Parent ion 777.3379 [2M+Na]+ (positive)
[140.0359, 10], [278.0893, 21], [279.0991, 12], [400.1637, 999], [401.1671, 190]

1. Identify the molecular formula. C22H23N3O3
2. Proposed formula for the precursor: C44H46N6NaO6+
3. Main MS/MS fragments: 400.1637 C22H23N3NaO3+
4. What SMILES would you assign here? Cc1ccc(OC2CCN(C(=O)c3n[nH]c4ccccc4c3=O)CC2)cc1C
5. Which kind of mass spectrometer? Bruker timsTOF Pro 2
6. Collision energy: 20/40/60 eV combined
7. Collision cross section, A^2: 289.7
